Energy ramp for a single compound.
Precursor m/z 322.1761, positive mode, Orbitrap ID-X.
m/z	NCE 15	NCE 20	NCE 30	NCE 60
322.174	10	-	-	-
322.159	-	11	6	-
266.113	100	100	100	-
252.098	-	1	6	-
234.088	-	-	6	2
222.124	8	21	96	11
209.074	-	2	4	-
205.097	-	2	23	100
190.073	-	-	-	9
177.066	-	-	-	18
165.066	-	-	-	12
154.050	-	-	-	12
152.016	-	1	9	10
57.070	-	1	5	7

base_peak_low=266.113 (C12H16N3O4+); base_peak_high=205.097 (C11H13N2O2+)
Q: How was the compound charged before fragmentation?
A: [M+H]+
Q: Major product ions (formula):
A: 266.113 C12H16N3O4+; 222.124 C11H16N3O2+; 205.097 C11H13N2O2+; 177.066 C9H9N2O2+; 165.066 C8H9N2O2+
Q: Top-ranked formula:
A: C16H23N3O4
Q: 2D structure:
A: COC(=O)c1ccc(N2CCC(NC(=O)OC(C)(C)C)C2)nc1
